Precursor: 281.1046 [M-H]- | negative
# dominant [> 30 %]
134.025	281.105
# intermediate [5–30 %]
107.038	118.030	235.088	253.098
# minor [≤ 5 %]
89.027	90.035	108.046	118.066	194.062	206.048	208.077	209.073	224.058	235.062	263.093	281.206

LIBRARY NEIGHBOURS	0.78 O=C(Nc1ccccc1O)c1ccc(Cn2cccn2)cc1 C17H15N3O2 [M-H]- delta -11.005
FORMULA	C15H14N4O2
FRAGMENTS	134.025 C7H4NO2-; 118.030 C7H4NO-; 90.035 C6H4N-
SMILES	CCn1nnc2cc(C(=O)Nc3ccccc3O)ccc21
INSTRUMENT	Bruker timsTOF Pro 2
COLLISION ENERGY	stepped 20/40/60 eV
CCS	168.7
